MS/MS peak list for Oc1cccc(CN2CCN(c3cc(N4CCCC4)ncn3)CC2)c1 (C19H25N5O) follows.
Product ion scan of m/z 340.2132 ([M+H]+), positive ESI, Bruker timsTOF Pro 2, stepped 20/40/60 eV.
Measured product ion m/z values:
| m/z | rel. int. |
|---|---|
| 340.2139 | 100 |
| 232.1552 | 5 |
| 191.1293 | 31 |
| 178.1208 | 12 |
| 177.1139 | 15 |
| 107.0493 | 7 |
